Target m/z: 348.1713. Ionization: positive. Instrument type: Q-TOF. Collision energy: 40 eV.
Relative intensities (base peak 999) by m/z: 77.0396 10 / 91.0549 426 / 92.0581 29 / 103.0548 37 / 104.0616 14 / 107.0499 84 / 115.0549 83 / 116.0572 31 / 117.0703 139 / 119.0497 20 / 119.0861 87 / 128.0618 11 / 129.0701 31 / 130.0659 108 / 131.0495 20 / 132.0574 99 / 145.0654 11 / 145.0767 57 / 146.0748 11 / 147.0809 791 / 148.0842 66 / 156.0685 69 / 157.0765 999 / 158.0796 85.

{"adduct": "[M+H]+", "formula": "C21H21N3O2", "smiles": "COc1cccc(C2(C(=O)NCc3nccn3-c3ccccc3)CC2)c1"}
